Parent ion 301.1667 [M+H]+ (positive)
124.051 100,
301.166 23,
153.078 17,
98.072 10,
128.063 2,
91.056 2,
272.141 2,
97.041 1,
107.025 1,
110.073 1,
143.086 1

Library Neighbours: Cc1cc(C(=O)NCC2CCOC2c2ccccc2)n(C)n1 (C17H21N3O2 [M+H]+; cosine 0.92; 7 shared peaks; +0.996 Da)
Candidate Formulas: C16H20N4O2 (+2.7 ppm), C12H25FO7 (+3.3 ppm), C9H25FN6S2 (+9.4 ppm); 25 CHNOPSFCl formulas within 10 ppm
Formula: C16H20N4O2
Smiles: Cn1ncc(C(=O)NCC2CCOC2c2ccccc2)c1N
Instrument: Bruker timsTOF Pro 2
Collision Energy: 20/40/60 eV combined
Ccs: 173.2
